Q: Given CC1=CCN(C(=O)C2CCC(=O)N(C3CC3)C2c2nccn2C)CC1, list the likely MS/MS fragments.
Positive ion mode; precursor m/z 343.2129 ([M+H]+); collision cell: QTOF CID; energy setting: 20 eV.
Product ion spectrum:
# peak_mz,Rel. Int.,annotation
343.214,100,C19H27N4O2+
286.156,36,C16H20N3O2+
261.161,2,C15H21N2O2+
248.140,17,C13H18N3O2+
246.124,88,C13H16N3O2+
234.150,3,C14H20NO2+
218.130,3,C12H16N3O+
202.135,15,C12H16N3+
191.082,2,C10H11N2O2+
190.135,7,C11H16N3+
189.067,6,C10H9N2O2+
150.103,15,C8H12N3+
Collision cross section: 183.0
